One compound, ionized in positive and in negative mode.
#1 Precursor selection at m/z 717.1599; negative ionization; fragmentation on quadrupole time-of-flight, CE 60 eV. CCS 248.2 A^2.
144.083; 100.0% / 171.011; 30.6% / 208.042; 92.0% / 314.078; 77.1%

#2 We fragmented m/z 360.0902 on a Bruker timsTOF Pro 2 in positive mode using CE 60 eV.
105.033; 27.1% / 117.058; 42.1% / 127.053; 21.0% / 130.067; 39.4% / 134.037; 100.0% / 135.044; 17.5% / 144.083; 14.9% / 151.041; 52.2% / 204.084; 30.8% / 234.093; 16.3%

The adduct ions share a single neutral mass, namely 359.0836 from 717.1599 as [2M-H]-; 359.0829 from 360.0902 as [M+H]+.
Assigned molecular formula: C18H17NO5S
Annotate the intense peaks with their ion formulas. from the [M+H]+ precursor, 135.044 C8H7O2+; 134.037 C8H6O2+; 127.053 C10H7+; 117.058 C8H7N+; 105.033 C7H5O+
Give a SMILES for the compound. COc1cc(S(=O)(=O)N2CC3(CC3)c3ccccc32)ccc1C(=O)O
